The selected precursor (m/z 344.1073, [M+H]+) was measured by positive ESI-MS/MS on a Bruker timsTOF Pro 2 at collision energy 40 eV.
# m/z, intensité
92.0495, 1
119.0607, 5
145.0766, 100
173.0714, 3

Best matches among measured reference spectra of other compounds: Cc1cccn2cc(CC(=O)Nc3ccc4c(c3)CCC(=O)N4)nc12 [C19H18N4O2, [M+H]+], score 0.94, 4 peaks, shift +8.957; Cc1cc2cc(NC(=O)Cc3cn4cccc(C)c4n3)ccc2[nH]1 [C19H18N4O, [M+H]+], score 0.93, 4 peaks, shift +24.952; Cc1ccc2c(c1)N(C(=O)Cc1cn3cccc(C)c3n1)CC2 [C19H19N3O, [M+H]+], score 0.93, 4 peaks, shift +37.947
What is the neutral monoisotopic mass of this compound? 343.0991
Give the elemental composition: C17H17N3O3S
Assign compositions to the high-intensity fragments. 145.0766 C9H9N2+, 119.0607 C7H7N2+
Ring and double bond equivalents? 11
Which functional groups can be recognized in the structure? amide, sulfone, benzene ring, pyridine, imidazole
Which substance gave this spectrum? N-(2-methanesulfonylphenyl)-2-{8-methylimidazo[1,2-a]pyridin-2-yl}acetamide
Top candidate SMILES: Cc1cccn2cc(CC(=O)Nc3ccccc3S(C)(=O)=O)nc12
